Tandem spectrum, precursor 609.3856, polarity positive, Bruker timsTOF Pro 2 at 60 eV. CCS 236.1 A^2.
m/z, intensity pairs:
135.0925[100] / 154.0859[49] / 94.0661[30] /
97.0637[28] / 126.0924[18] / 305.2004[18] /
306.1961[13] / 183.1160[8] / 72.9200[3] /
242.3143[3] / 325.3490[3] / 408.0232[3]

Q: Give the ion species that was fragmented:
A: [2M+H]+
Q: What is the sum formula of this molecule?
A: C16H24N4O2
Q: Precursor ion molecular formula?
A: C32H49N8O4+
Q: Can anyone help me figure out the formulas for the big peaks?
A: 154.0859 C8H12NO2+; 135.0925 C8H11N2+; 126.0924 C7H12NO+; 97.0637 C6H9O+; 94.0661 C6H8N+
Q: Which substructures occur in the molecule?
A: amide; secondary amine; pyrrolidine; pyrazole
Q: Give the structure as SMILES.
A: Cn1nc(C2CC2)cc1CNC(=O)C12CNCC1CCOC2
